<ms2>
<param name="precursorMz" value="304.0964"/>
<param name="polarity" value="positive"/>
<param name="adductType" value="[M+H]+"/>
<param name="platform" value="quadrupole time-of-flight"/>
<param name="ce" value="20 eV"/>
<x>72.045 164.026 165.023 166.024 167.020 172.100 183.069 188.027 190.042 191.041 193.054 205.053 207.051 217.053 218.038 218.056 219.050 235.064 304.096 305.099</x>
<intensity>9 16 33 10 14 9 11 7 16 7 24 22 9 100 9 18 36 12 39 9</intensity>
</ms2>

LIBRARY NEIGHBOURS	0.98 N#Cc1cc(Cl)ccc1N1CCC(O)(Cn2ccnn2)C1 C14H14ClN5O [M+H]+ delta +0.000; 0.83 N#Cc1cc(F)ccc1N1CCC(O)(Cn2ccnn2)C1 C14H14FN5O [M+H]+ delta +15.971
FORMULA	C14H14ClN5O
FRAGMENTS	235.064 C12H12ClN2O+; 218.038 C12H9ClNO+; 217.053 C12H10ClN2+; 205.053 C11H10ClN2+; 193.054 C10H10ClN2+; 190.042 C11H9ClN+; 165.023 C8H6ClN2+; 164.026 C9H7ClN+
SMILES	N#Cc1ccc(Cl)cc1N1CCC(O)(Cn2ccnn2)C1
